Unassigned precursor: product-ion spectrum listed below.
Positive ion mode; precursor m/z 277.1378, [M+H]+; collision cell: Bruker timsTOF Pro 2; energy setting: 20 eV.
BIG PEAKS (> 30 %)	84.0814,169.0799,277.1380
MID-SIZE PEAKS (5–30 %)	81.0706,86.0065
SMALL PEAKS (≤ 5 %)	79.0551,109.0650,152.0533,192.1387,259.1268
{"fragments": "169.0799 C8H13N2S+, 84.0814 C5H10N+, 81.0706 C6H9+", "formula": "C15H20N2OS", "groups": "amide, piperidine, thiazole", "smiles": "O=C(C1CC=CCC1)N1CCCCC1c1nccs1"}
